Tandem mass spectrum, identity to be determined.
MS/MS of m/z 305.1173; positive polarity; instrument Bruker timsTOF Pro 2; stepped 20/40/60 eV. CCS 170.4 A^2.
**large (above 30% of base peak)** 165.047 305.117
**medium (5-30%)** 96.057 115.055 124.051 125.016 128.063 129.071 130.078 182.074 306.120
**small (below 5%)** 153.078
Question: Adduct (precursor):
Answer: [M+H]+
Question: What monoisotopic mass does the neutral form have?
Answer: 304.1091
Question: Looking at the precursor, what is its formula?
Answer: C15H18ClN4O+
Question: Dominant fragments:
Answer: 182.074 C10H13ClN+, 165.047 C10H10Cl+, 130.078 C10H10+, 129.071 C10H9+, 128.063 C10H8+, 125.016 C7H6Cl+, 124.051 C5H6N3O+, 96.057 C4H6N3+
Question: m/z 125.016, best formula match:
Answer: C7H6Cl+
Question: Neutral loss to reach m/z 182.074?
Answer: C5H5N3O
Question: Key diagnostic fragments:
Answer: 125.016 = chlorobenzyl
Question: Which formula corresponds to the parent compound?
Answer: C15H17ClN4O
Question: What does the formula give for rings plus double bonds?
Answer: 9
Question: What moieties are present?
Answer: amide, benzene ring, pyrrolidine, aryl chloride
Question: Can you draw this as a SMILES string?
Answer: Cc1n[nH]c(CC(=O)N2CCCC2c2ccccc2Cl)n1
Question: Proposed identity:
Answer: 1-[2-(2-chlorophenyl)pyrrolidin-1-yl]-2-(3-methyl-1H-1,2,4-triazol-5-yl)ethan-1-one
